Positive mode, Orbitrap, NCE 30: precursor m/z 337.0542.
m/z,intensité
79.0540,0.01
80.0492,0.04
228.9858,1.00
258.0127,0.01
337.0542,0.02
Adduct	[M+H]+
Formula	C15H17BrN2O2
Fragments	228.9858 C9H10BrO2+, 80.0492 C5H6N+
Smiles	c1(OC)cc(CNCc2ccncc2)cc(Br)c1OC
